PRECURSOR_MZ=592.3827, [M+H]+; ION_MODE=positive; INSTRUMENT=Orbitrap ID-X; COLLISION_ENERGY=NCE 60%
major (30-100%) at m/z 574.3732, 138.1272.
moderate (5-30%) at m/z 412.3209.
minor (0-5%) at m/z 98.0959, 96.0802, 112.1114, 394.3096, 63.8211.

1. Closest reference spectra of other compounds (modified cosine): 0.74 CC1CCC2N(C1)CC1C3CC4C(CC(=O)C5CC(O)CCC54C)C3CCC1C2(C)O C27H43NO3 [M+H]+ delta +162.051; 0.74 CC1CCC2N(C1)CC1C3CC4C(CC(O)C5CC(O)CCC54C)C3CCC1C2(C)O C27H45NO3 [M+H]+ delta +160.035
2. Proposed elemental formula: C33H53NO8
3. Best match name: Imperialine 3-beta-D-glucoside
4. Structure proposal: CC1CCC2N(C1)CC1C3CC4C(CC(=O)C5CC(OC6OC(CO)C(O)C(O)C6O)CCC54C)C3CCC1C2(C)O
5. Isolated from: Fritillaria eduardii
